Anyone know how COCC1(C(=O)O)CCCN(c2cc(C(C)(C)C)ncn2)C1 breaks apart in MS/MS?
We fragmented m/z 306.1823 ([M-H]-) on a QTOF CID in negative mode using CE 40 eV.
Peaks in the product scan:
LOW, up to 5%: 162.1002	212.1147	228.1505 [C14H18N3-]
MID, 5 to 30%: 164.1192 [C9H14N3-]	262.1934 [C15H24N3O-]
HIGH, over 30%: 135.0923 [C8H11N2-]	150.1036 [C8H12N3-]	230.1659 [C14H20N3-]
